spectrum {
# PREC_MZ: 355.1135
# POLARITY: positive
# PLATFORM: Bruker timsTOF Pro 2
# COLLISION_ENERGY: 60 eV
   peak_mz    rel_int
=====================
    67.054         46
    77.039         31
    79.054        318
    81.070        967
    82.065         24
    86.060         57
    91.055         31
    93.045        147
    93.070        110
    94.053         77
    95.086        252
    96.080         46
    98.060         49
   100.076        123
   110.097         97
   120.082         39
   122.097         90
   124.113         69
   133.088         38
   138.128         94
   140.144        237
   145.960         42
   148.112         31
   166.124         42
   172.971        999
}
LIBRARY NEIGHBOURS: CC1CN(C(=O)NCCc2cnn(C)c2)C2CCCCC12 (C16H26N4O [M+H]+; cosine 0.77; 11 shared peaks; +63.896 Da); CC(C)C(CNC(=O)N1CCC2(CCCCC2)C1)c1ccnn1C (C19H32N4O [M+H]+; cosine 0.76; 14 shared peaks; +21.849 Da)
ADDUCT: [M+H]+
FORMULA: C15H23BrN4O
FRAGMENTS: 172.971 C5H6BrN2+, 140.144 C9H18N+, 95.086 C7H11+, 81.070 C6H9+, 79.054 C6H7+
SMILES: Cn1cc(Br)c(CNC(=O)N2CCC(C3CCCC3)C2)n1
NAME: N-[(4-bromo-1-methyl-1H-pyrazol-3-yl)methyl]-3-cyclopentylpyrrolidine-1-carboxamide
